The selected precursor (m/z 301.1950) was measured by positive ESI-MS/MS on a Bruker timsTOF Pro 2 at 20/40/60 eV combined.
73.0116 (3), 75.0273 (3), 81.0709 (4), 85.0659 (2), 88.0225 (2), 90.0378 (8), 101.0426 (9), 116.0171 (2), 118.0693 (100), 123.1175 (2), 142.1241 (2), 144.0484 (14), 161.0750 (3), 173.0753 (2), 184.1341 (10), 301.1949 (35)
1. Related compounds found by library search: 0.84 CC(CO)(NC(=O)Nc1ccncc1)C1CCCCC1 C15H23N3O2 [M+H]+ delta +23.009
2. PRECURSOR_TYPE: [M+H]+
3. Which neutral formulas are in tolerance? C23H24 (-0.3 ppm), C15H25F5 (+0.3 ppm), C15H28N2O2S (+1.9 ppm), C10H23F3N6O (-2.7 ppm), C17H29ClO2 (+7.0 ppm); 13 CHNOPSFCl formulas within 10 ppm
4. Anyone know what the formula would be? C15H28N2O2S
5. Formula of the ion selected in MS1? C15H29N2O2S+
6. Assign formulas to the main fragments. 184.1341 C10H18NO2+, 161.0750 C6H13N2OS+, 144.0484 C6H10NOS+, 118.0693 C5H12NS+, 101.0426 C5H9S+, 90.0378 C3H8NS+, 81.0709 C6H9+, 73.0116 C3H5S+
7. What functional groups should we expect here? urea, thioether
8. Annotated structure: CC(C)C1OCCCC1CNC(=O)N1CCCSCC1
